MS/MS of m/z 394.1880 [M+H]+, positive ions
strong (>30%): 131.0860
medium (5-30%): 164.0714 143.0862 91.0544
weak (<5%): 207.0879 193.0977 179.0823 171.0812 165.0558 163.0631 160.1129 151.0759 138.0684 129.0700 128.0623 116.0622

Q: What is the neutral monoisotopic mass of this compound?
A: 393.1801
Q: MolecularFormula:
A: C21H23N5O3
Q: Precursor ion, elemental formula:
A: C21H24N5O3+
Q: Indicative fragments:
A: 91.0544 = benzyl/tropylium
Q: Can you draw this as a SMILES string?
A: COc1ccc(-c2nnn(CC(=O)NC3CCCc4ccccc43)n2)cc1OC
Q: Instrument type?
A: Bruker timsTOF Pro 2
Q: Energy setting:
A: 40 eV
Q: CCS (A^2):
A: 208.5
